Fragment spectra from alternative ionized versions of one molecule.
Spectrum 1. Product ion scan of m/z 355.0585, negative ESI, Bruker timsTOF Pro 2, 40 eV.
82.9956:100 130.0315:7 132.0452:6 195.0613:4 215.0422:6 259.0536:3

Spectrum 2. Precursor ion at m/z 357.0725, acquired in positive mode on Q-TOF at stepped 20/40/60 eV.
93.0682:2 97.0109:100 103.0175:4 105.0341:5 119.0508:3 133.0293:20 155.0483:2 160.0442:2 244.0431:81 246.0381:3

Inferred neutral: 356.0658 from 355.0585 as [M-H]-; 356.0652 from 357.0725 as [M+H]+
Q: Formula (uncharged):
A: C18H16N2O2S2
Q: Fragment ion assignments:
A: from the [M+H]+ precursor, 244.0431 C13H10NO2S+, 133.0293 C8H5O2+, 105.0341 C7H5O+, 103.0175 C7H3O+, 97.0109 C5H5S+
Q: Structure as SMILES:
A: O=C(NCc1cccs1)c1cccc(C(=O)NCc2cccs2)c1
